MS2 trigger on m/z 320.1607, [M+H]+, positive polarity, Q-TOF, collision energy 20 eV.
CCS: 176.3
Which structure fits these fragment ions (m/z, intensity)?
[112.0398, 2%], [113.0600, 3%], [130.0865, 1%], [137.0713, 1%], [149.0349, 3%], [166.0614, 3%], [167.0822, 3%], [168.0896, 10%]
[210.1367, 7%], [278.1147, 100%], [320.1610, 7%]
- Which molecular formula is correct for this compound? C16H21N3O4
- Groups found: pyridine
- Any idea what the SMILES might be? CC(C)Oc1ncccc1OCc1nnc(C2CCCOC2)o1
